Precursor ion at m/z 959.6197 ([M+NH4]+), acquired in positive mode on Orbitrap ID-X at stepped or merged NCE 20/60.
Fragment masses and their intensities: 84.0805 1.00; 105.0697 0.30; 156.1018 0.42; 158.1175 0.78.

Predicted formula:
C53H83NO13
Peak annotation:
158.1175 C8H16NO2+, 156.1018 C8H14NO2+, 105.0697 C8H9+, 84.0805 C5H10N+
Identify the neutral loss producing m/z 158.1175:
C45H71NO11
Unsaturation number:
13
Please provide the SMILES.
CCOC(=O)C1CCCCN1C(=O)C(=O)C1(O)OC(CC(OC)C(C)=CC=CC=CC(C)CC(C)C(=O)C(OC)C(O)C(C)=CC(C)C(=O)C=CC(C)CC2CCC(O)C(OC)C2)CCC1C
What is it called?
Seco Rapamycin ethyl ester
